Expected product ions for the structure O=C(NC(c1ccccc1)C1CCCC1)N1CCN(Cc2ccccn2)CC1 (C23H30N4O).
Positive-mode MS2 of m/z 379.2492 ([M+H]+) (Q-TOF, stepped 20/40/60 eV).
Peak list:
mass_to_charge = [91.055, 92.052, 99.093, 135.093, 159.118, 178.135, 379.251]
RelativeIntensity = [10, 3, 6, 8, 3, 100, 4]
annotation = ["C7H7+", "", "C5H11N2+", "C8H11N2+", "C12H15+", "C10H16N3+", "C23H31N4O+"]
